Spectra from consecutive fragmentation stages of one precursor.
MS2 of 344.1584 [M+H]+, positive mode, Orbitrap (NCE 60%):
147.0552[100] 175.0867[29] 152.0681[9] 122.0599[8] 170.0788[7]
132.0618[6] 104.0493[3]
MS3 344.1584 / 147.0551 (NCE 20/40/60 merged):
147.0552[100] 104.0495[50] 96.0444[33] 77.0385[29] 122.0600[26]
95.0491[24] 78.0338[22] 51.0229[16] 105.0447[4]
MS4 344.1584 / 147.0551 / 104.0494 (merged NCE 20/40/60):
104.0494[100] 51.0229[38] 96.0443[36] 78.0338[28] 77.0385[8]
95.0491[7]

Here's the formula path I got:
C16H21F3N3O2+, minus C8H14F3NO gives C8H7N2O+, minus CHNO gives C7H6N+
{"formula": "C16H20F3N3O2", "smiles": "O=C(Nc1ccc(C2CCC2)cn1)N1CCC(O)(C(F)(F)F)CC1"}
